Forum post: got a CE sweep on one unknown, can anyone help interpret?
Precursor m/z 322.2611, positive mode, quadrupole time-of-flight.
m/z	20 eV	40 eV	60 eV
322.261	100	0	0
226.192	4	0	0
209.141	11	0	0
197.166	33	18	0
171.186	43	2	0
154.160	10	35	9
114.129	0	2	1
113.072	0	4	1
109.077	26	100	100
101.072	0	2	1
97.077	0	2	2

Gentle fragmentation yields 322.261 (C17H32N5O+) as the main ion, while stronger fragmentation makes 109.077 (C6H9N2+) the main ion.
Adduct	[M+H]+
Fragments	209.141 C10H17N4O+; 197.166 C11H21N2O+; 171.186 C10H23N2+; 154.160 C10H20N+; 109.077 C6H9N2+
Formula	C17H31N5O
Smiles	Cc1c(CNC(=O)NC(C)CN2CC(C)CC(C)C2)cnn1C
